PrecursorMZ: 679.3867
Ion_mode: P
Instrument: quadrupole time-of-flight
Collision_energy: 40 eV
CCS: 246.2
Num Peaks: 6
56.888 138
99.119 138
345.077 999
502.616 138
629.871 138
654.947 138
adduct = [2M+Na]+
formula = C16H28N2O5
fragments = 99.119 C7H15+
rdbe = 4
smiles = COC(=O)C1(C)CN(C(=O)NCC2(OC)CCOCC2)CC1C
name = methyl (3S,4S)-1-{[(4-methoxyoxan-4-yl)methyl]carbamoyl}-3,4-dimethylpyrrolidine-3-carboxylate
